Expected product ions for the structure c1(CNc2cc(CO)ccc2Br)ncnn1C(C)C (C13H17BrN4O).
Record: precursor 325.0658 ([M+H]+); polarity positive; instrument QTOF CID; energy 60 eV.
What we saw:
strong (>30%): 70.041 159.079 132.069 106.066 131.061 158.072 146.072 213.987 186.090 82.041 105.058 104.050 134.061 185.082 89.039 77.039
CCS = 164.8
